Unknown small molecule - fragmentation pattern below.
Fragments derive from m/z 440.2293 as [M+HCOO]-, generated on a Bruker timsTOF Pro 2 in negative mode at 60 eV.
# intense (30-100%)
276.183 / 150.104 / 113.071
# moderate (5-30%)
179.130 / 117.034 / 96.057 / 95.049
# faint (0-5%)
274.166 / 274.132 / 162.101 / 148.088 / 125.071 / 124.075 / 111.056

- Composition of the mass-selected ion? C23H30N5O4-
- The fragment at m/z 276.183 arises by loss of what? C9H8O3
- Elemental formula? C22H29N5O2
- Hydrogen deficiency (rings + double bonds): 11
- Annotated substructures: amide; benzene ring; pyrrolidine
- Give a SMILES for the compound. O=C(NCCc1nnc2n1CCCCC2)C1CCCN1C(=O)Cc1ccccc1
